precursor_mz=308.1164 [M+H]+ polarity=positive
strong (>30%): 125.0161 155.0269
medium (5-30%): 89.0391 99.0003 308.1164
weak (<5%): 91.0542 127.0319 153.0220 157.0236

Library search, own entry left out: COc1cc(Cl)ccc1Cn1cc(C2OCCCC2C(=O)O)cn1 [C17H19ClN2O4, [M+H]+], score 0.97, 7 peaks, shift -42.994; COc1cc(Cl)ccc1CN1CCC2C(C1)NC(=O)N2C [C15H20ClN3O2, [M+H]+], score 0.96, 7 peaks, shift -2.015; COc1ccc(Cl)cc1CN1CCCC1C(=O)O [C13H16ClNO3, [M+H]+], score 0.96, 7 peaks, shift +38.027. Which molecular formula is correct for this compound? C15H18ClN3O2. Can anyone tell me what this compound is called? 5-{1-[(4-chloro-2-methoxyphenyl)methyl]pyrrolidin-3-yl}-3-methyl-1,2,4-oxadiazole. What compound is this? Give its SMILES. COc1cc(Cl)ccc1CN1CCC(c2nc(C)no2)C1. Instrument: Bruker timsTOF Pro 2. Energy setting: 20/40/60 eV combined. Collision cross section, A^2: 171.9.
